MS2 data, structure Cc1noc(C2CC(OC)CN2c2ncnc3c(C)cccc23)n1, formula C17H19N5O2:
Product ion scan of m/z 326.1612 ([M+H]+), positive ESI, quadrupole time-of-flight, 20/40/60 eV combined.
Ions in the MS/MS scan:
326.1617 1.00 = C17H20N5O2+
242.1289 0.11 = C14H16N3O+
216.1136 0.11 = C12H14N3O+
210.1031 0.15 = C13H12N3+
201.0898 0.07
199.0983 0.10
184.0877 0.50 = C11H10N3+
172.0877 0.17 = C10H10N3+
157.0699 0.05
145.0764 0.07 = C9H9N2+
144.0679 0.11 = C9H8N2+
143.0612 0.18 = C9H7N2+
Collision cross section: 177.3
